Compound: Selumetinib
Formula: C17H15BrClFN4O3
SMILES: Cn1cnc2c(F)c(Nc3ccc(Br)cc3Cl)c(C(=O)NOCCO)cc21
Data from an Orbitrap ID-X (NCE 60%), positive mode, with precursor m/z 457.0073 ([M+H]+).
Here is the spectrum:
[301.0411, 100] [165.0694, 94] [150.0458, 61] [203.9207, 54] [176.9098, 41] [125.0023, 38]
[344.9794, 17] [361.0091, 16] [191.0485, 16] [282.0909, 12] [286.0175, 12] [163.0536, 11]
